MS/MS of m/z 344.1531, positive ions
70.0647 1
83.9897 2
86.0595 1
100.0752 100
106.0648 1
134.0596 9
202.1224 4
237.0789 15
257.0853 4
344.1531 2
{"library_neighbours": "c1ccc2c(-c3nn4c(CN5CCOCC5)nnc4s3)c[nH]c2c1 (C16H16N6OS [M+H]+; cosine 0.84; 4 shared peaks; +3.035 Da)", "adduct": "[M+H]+", "neutral_mass": "343.1467", "formula": "C17H21N5OS", "diagnostic_ions": "100.0752 = methylene-morpholinium", "groups": "tertiary amine; benzene ring; morpholine", "smiles": "CCC(c1ccccc1)c1nn2c(CN3CCOCC3)nnc2s1", "name": "3-(morpholin-4-ylmethyl)-6-(1-phenylpropyl)[1,2,4]triazolo[3,4-b][1,3,4]thiadiazole", "instrument": "Orbitrap ID-X", "collision_energy": "NCE 30%"}
